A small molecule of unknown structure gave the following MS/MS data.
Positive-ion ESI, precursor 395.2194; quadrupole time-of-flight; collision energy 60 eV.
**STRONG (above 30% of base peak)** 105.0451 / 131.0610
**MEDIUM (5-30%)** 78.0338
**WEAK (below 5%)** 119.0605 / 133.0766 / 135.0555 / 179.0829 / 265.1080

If [M+H]+ is correct, the neutral compound is 395.2194 - 1.0073 = 394.2121 Da.
formula_candidates=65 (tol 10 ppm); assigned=C21H26N6O2; error=+1.0 ppm; rdbe=12
Assign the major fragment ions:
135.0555 C7H7N2O+, loss of C14H20N4O
131.0610 C8H7N2+, loss of C13H20N4O2
105.0451 C6H5N2+, loss of C15H22N4O2
78.0338 C5H4N+, loss of C16H23N5O2
Explained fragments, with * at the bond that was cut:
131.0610 *Cc1cn2ccccc2n1
Conclusion: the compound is c12[nH]nc(C(=O)N3CCN(Cc4cn5ccccc5n4)CC3)c1CC(C)OC2C, formula C21H26N6O2.
